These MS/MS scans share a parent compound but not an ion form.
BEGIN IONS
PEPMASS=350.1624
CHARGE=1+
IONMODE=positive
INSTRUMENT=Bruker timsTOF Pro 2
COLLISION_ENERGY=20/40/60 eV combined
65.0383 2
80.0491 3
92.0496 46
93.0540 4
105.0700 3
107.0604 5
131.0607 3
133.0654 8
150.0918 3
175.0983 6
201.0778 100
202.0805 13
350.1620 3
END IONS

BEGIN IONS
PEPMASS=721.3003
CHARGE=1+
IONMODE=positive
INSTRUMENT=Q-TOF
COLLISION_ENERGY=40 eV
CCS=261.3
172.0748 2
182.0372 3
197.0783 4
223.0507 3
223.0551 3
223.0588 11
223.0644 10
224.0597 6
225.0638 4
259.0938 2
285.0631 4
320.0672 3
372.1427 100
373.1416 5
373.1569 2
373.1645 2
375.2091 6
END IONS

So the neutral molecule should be 349.1551 from 350.1624 as [M+H]+, 349.1555 from 721.3003 as [2M+Na]+.
{"formula": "C19H19N5O2", "fragments": "from the [M+H]+ precursor, 201.0778 C10H9N4O+, 175.0983 C9H11N4+, 133.0654 C9H9O+, 131.0607 C8H7N2+, 92.0496 C6H6N+", "smiles": "O=C(Nc1ccnn1Cc1ccccn1)NC1c2ccccc2CC1O"}
